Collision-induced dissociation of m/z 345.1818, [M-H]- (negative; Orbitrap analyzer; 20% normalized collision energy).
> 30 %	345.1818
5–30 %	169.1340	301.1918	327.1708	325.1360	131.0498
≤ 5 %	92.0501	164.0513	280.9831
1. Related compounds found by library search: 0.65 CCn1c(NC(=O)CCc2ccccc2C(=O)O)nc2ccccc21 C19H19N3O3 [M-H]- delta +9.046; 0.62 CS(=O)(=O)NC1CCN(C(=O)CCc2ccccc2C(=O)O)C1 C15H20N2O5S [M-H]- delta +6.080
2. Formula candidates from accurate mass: C19H26N2O4 (-0.5 ppm), C15H30F3O3P (+1.8 ppm), C14H26F4N2O3 (+3.2 ppm), C16H27FN2O5 (-3.8 ppm); 21 CHNOPSFCl formulas within 5 ppm
3. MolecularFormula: C19H26N2O4
4. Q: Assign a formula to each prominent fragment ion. 327.1708 C19H23N2O3-, 301.1918 C18H25N2O2-, 169.1340 C9H17N2O-
5. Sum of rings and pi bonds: 8
6. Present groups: carboxylic acid; amide; benzene ring; piperidine
7. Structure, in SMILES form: CC(C)C(=O)NC1CCCN(C(=O)CCc2ccccc2C(=O)O)C1
8. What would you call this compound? 2-{3-[3-(2-methylpropanamido)piperidin-1-yl]-3-oxopropyl}benzoic acid
